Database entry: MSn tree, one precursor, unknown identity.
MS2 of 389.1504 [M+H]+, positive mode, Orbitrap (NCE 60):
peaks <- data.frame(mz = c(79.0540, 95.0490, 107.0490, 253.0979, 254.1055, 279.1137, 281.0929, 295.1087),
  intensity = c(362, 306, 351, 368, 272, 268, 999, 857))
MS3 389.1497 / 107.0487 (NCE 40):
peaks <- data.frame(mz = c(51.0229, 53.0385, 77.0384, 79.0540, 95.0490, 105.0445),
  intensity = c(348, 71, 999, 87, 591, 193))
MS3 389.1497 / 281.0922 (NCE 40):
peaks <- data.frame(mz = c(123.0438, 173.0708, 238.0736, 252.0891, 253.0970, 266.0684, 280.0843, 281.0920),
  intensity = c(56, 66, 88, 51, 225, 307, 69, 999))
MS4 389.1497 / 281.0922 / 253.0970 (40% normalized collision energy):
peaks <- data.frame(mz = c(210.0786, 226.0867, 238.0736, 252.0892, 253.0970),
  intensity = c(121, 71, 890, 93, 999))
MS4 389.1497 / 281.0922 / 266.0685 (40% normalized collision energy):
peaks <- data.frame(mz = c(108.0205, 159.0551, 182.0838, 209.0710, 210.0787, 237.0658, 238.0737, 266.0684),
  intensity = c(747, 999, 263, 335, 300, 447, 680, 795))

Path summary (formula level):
C23H21N2O4+, minus C16H14N2O3 gives C7H7O+
C23H21N2O4+, minus C7H8O gives C16H13N2O3+, minus CO gives C15H13N2O2+
C23H21N2O4+, minus C7H8O gives C16H13N2O3+, minus CH3 gives C15H10N2O3+
1. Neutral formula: C23H20N2O4
2. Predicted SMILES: COc1ccc2oc(-c3cccc(NC(=O)COc4ccccc4)c3C)nc2c1
